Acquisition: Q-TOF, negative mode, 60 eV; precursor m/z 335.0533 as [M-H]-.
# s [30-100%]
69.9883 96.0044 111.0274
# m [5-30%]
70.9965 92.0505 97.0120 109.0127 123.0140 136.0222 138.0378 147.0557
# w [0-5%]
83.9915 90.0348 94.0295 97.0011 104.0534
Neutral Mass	336.0602
Precursor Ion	C15H15N2O3S2-
Fragments	111.0274 C6H7S-; 97.0120 C5H5S-; 96.0044 C5H4S-
Formula	C15H16N2O3S2
Rdbe	9
Smiles	O=C(O)C1CCC(=O)N(CCc2cccs2)C1c1cscn1
